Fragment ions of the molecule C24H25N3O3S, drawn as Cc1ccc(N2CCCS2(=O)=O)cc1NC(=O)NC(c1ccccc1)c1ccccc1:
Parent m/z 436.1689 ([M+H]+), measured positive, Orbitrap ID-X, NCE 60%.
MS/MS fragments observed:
**WEAK [0-5%]** 166.078
**MEDIUM [5-30%]** 165.070 / 152.062
**STRONG [30-100%]** 167.085
